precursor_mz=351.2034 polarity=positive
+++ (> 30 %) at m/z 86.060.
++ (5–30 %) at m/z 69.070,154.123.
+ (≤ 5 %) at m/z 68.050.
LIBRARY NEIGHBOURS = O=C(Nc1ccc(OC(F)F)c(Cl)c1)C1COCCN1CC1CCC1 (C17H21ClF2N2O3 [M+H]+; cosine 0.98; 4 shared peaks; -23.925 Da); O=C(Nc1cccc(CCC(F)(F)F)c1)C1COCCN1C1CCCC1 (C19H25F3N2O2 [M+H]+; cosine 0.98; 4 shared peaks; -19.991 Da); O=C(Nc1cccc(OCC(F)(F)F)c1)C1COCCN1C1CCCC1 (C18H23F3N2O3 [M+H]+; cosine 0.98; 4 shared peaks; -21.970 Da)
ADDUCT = [M+H]+
FORMULA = C17H26N4O4
PRECURSOR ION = C17H27N4O4+
FRAGMENTS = 154.123 C9H16NO+; 86.060 C4H8NO+; 69.070 C5H9+
SMILES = Cc1noc(COC2CN(C(=O)C3COCCN3C3CCCC3)C2)n1
NAME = 4-cyclopentyl-3-{3-[(3-methyl-1,2,4-oxadiazol-5-yl)methoxy]azetidine-1-carbonyl}morpholine
INSTRUMENT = Bruker timsTOF Pro 2
COLLISION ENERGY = 60 eV
CCS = 182.8
